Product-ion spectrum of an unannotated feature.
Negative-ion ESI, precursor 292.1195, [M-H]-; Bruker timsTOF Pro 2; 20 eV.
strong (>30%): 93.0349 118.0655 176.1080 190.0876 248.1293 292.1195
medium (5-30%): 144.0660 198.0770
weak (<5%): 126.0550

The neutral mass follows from [M-H]- as 292.1195 + 1.0073 = 293.1268 Da.
22 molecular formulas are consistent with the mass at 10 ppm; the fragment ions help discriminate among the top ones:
C15H19NO5 +1.5 ppm, 100%
C9H20N5O4P +5.1 ppm, 100%
C8H16FN7O4 +6.8 ppm, 100%
Tied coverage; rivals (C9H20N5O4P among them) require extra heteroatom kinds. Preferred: C15H19NO5, +1.5 ppm, RDBE 7.
Product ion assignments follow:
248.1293 C14H18NO3-, loss of carbon dioxide (CO2)
198.0770 C9H12NO4-, loss of C6H6O
190.0876 C11H12NO2-, loss of C4H6O3
176.1080 C11H14NO-, loss of C4H4O4
144.0660 C6H10NO3-, loss of C9H8O2
118.0655 C8H8N-, loss of C7H10O5
93.0349 C6H5O-, loss of C9H13NO4
Explained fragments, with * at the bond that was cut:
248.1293 *CC1COCCN1C(=O)C(C)Oc1ccccc1
198.0770 *C(C)C(=O)N1CCOCC1CC(=O)O
190.0876 *CCN(*)C(=O)C(C)Oc1ccccc1
144.0660 *N1CCOCC1CC(=O)O
Formula C15H19NO5 - structure c1ccccc1OC(C)C(=O)N1CCOCC1CC(=O)O.
